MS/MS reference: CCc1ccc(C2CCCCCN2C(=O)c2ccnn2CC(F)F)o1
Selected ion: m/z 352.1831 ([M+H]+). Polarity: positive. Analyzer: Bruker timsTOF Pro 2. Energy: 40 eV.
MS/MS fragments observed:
No.	Product m/z	abundance	Annotation
1	220.133	2	C13H18NO2+
2	177.128	8	C12H17O+
3	159.037	100	C6H5F2N2O+
4	139.031	36	C6H4FN2O+
5	133.058	4	C5H7F2N2+
6	119.025	3
7	117.071	3
8	113.052	3
9	109.065	22	C7H9O+
10	105.070	4	C8H9+
11	93.070	4	C7H9+
12	91.055	3	C7H7+
13	81.070	3	C6H9+
14	79.054	3	C6H7+
Ion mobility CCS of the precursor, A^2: 178.4
